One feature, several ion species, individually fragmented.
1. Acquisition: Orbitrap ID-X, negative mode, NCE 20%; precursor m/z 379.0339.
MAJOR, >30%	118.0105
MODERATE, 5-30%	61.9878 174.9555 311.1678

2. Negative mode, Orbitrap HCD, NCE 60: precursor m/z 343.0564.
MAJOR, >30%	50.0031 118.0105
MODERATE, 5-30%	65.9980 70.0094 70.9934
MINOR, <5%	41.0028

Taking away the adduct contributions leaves 344.0645 from 379.0339 as [M+Cl]-; 344.0637 from 343.0564 as [M-H]-.
- Formula: C14H14F2N2O4S
- Major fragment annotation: from the [M-H]- precursor, 118.0105 C4H2F2NO-, 70.0094 C3HFN-, 65.9980 C3NO-, 50.0031 C3N-
- Deduced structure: O=S(=O)(NCc1cc(C(F)F)on1)c1ccc2c(c1)CCCO2
